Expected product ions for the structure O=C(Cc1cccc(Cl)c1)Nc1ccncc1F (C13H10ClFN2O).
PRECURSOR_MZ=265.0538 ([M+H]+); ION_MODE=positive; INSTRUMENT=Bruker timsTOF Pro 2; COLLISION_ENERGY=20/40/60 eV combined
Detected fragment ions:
mz	I(rel)
265.0541	147
125.0161	128
114.0356	21
113.0517	1000
96.0248	44
